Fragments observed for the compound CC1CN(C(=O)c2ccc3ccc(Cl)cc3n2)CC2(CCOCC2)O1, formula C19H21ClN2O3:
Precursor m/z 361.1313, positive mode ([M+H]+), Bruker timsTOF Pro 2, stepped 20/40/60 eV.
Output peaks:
mz,intensity
97.065,39
111.069,27
126.035,26
127.042,54
154.124,190
162.011,999
180.022,60
190.007,62
208.017,41
229.054,44
247.064,337
265.074,99
343.122,135
361.131,699
CCS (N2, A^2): 188.2
